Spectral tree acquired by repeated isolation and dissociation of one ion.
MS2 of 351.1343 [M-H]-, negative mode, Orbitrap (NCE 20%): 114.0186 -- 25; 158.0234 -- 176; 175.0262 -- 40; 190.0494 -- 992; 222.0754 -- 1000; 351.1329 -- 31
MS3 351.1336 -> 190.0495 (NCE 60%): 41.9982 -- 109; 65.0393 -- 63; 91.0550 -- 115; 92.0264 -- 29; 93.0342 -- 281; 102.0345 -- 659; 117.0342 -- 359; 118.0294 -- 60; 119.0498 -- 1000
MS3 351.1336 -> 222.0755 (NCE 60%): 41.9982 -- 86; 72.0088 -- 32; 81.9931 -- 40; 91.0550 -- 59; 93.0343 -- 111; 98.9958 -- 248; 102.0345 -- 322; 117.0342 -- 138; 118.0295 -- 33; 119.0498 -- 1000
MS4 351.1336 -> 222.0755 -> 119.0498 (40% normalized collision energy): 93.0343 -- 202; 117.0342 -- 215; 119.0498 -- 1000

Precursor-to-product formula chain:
C20H19N2O4- -(C10H11NO)-> C10H8NO3-
C20H19N2O4- -(C9H7N)-> C11H12NO4- -(C3H5NO3)-> C8H7O-
FORMULA: C20H20N2O4
SMILES: COC(=O)C(Cc1c[nH]c2ccccc12)NC(=O)c1ccccc1OC
